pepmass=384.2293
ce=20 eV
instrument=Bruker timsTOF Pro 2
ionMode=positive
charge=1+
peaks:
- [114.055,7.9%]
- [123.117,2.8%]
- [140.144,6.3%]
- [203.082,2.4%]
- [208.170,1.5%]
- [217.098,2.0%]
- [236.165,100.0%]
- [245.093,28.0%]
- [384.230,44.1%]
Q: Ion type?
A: [M+H]+
Q: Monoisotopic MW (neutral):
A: 383.2209
Q: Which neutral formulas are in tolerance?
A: C16H35Cl2N5O (+0.4 ppm), C22H29N3O3 (+3.0 ppm), C16H30N7O2P (+5.6 ppm), C20H28F3N3O (+9.3 ppm), C18H25N9O (+10.0 ppm); 46 CHNOPSFCl formulas within 10 ppm
Q: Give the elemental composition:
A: C22H29N3O3
Q: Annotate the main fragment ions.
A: 245.093 C13H13N2O3+, 140.144 C9H18N+
Q: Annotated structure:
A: COc1ccc(-c2noc(CCCC(=O)N3CCCC4CCCCC43)n2)cc1
